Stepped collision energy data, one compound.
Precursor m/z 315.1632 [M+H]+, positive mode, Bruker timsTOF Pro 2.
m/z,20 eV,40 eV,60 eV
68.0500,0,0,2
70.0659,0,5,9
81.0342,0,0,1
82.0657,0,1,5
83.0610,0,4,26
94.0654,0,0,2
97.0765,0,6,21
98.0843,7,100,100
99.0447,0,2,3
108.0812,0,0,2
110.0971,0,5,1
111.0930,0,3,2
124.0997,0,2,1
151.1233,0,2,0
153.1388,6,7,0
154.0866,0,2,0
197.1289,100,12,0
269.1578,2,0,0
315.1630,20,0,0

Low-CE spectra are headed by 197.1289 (C10H17N2O2+); high-CE spectra are headed by 98.0843 (C5H10N2+).
FORMULA	C14H20F2N4O2
SMILES	O=C(O)C(C1CC1)N1CCN(Cc2nccn2C(F)F)CC1
